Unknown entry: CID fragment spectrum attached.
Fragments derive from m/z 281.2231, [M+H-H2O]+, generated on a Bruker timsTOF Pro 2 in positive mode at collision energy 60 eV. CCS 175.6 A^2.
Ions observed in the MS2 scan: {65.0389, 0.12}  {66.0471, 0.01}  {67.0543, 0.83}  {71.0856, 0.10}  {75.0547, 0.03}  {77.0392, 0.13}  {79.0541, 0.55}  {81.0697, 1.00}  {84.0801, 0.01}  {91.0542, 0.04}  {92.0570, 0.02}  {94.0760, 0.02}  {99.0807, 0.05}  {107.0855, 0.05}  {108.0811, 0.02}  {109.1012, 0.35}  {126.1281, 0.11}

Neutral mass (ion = [M+H-H2O]+): 281.2231 + 17.0033 = 298.2264 Da.
10 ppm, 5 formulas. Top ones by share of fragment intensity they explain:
C16H30N2O3 +2.5 ppm, 99%
C9H27FN8O2 +7.7 ppm, 10%
C11H28F2N6O -9.6 ppm, 7%
Fragment-based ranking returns C16H30N2O3; error = +2.5 ppm, RDBE = 3.
Annotated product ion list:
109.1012 C8H13+, loss of C8H16N2O2
81.0697 C6H9+, loss of C10H20N2O2
79.0541 C6H7+, loss of C10H22N2O2
67.0543 C5H7+, loss of C11H22N2O2
65.0389 C5H5+, loss of C11H24N2O2
Bond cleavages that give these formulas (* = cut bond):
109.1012 *CC1(*)CCCCCC1
81.0697 *CCCCCC*
Compound: CC(C)CCC(=O)NCC(=O)NCC1(O)CCCCCC1; Formula: C16H30N2O3
